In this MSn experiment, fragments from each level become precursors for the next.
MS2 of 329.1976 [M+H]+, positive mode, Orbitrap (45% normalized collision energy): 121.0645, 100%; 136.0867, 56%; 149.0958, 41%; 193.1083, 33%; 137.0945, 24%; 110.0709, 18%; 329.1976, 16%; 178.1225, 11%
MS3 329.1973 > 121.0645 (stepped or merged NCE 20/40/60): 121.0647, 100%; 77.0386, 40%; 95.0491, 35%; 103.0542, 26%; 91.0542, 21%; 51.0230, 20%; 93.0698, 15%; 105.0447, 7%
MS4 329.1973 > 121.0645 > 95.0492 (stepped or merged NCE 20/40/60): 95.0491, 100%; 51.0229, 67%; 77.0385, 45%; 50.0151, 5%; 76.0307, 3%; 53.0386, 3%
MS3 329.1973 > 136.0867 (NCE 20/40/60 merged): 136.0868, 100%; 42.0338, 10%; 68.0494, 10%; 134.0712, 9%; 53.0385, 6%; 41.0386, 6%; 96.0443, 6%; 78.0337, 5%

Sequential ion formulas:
C18H25N4O2+ -(C10H16N4O)-> C8H9O+ -(C2H2)-> C6H7O+
C18H25N4O2+ -(C11H15NO2)-> C7H10N3+
Q: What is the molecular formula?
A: C18H24N4O2
Q: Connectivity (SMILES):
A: CCOc1ccccc1CCNC(=O)C1CCc2nc(C)nn2C1
